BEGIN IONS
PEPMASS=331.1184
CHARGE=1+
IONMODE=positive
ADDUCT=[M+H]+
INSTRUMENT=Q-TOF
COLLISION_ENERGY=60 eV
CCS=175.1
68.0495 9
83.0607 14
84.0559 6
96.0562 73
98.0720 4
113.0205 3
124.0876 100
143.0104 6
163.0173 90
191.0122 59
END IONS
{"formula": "C14H14F4N4O", "smiles": "c1(F)c(C(=O)NC(CC)c2nc(C)n[nH]2)cccc1C(F)(F)F"}
